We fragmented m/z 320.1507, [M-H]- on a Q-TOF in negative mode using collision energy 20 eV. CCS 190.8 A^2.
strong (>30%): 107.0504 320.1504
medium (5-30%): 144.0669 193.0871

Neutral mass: 321.1576
Formula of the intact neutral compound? C17H23NO5
Structure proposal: c1cccc(C)c1OCCCC(=O)N1CCOC(CC(=O)O)C1
Putative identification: 2-{4-[4-(2-methylphenoxy)butanoyl]morpholin-2-yl}acetic acid
